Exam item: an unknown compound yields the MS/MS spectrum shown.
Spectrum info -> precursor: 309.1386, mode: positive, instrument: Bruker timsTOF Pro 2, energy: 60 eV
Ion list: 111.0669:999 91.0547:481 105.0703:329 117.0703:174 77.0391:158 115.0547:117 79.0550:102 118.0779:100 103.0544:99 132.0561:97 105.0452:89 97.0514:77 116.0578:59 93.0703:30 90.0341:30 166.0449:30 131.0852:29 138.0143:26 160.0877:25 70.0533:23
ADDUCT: [M+H]+
NEUTRAL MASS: 308.1307
PRECURSOR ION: C14H21N4O2S+
FRAGMENTS: 118.0779 C9H10+; 117.0703 C9H9+; 115.0547 C9H7+; 111.0669 C4H7N4+; 97.0514 C3H5N4+; 79.0550 C6H7+; 77.0391 C6H5+
DIAGNOSTIC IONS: 77.0391 = phenyl
FORMULA: C14H20N4O2S
RDBE: 7
GROUPS: sulfonamide; benzene ring
SMILES: CCc1n[nH]c(NS(=O)(=O)c2ccc(C(C)(C)C)cc2)n1
